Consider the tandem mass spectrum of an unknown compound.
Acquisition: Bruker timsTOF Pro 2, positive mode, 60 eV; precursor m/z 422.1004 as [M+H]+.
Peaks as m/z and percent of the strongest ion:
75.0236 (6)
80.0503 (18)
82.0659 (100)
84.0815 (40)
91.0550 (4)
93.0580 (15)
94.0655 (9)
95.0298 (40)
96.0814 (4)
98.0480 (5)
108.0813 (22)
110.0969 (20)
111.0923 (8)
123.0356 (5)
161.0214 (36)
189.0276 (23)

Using [M+H]+, the arithmetic 422.1004 - 1.0073 gives 421.0931 Da for M.
There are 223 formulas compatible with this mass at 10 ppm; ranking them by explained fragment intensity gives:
C13H19F4N3O6S +0.1 ppm, 100%
C19H20FN3O3S2 +0.3 ppm, 100%
C19H12FN7O4 -0.8 ppm, 100%
C16H18F3N3O5S +2.8 ppm, 100%
Fragment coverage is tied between C16H18F3N3O5S and C19H12FN7O4; the assignment is C16H18F3N3O5S (+2.8 ppm, RDBE 8).
MS2 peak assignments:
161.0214 C7H4F3O+, loss of C9H15N3O4S
111.0923 C6H11N2+, loss of C10H8F3NO5S
110.0969 C7H12N+, loss of C9H7F3N2O5S
108.0813 C7H10N+, loss of C9H9F3N2O5S
98.0480 C4H6N2O+, loss of C12H13F3NO4S
96.0814 C6H10N+, loss of C10H9F3N2O5S
94.0655 C6H8N+, loss of C10H11F3N2O5S
84.0815 C5H10N+, loss of C11H9F3N2O5S; tetrahydropyridinium (piperidine type)
82.0659 C5H8N+, loss of C11H11F3N2O5S
Fragment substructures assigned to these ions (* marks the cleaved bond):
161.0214 *c1cccc(OC(F)(F)F)c1
84.0815 *C1CCN(*)CC1
82.0659 *C1CCN(*)CC1
Identity: 5-methyl-5-{1-[3-(trifluoromethoxy)benzenesulfonyl]piperidin-4-yl}imidazolidine-2,4-dione, C16H18F3N3O5S, structure CC1(C2CCN(S(=O)(=O)c3cccc(OC(F)(F)F)c3)CC2)NC(=O)NC1=O.
